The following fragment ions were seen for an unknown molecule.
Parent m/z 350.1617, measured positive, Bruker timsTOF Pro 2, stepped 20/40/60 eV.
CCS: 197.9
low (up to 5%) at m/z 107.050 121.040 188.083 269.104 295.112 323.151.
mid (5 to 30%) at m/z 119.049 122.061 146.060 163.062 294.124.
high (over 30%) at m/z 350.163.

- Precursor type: [M+H]+
- Best-fit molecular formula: C19H19N5O2
- Structure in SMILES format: O=C(NCc1ccccc1OCC1CC1)c1ccnc(-n2cncn2)c1
